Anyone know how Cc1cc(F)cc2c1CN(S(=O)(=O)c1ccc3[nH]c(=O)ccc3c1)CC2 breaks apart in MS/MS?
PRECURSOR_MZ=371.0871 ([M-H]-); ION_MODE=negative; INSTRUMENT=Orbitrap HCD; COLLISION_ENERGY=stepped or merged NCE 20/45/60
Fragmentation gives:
MZ|I|Annotation
371.087|1000|C19H16FN2O3S-
206.999|68|C9H5NO3S-
159.032|424|
146.024|288|
144.045|60|C9H6NO-
143.037|925|C9H5NO-
119.037|54|
114.034|29|C8H4N-
